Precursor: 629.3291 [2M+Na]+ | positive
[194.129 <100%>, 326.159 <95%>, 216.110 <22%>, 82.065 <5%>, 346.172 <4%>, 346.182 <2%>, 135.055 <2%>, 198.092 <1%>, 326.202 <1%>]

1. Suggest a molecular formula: C15H21N5O2
2. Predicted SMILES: CC(C)c1nnc(CN2CCCC2c2noc(C3CC3)n2)o1
3. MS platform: Bruker timsTOF Pro 2
4. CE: 40 eV
5. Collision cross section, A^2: 243.6
